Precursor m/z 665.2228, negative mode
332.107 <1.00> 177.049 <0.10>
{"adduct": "[2M-H]-", "formula": "C16H19N3O3S", "smiles": "Cc1nc(C)c2c(C)c(C(=O)N3CCC(C(=O)O)CC3)sc2n1", "instrument": "Bruker timsTOF Pro 2", "collision_energy": "40 eV", "ccs": "252.7"}
